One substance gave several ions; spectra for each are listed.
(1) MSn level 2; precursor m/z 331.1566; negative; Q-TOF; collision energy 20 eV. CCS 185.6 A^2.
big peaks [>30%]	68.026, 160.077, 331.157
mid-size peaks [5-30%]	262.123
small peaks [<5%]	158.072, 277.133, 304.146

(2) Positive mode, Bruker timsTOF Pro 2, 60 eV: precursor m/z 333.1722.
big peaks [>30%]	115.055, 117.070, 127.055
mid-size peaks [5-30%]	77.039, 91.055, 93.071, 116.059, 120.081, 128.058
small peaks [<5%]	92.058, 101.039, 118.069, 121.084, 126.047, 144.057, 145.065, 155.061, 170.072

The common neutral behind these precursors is 332.1639 from 331.1566 as [M-H]-, 332.1649 from 333.1722 as [M+H]+.
Question: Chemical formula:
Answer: C20H20N4O
Question: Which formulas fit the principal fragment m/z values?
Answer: from the [M+H]+ precursor, 127.055 C10H7+; 120.081 C8H10N+; 117.070 C9H9+; 115.055 C9H7+; 91.055 C7H7+
Question: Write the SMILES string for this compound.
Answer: N(Cc1ccccc1Cn1cncn1)C(=O)C1CC1c1ccccc1
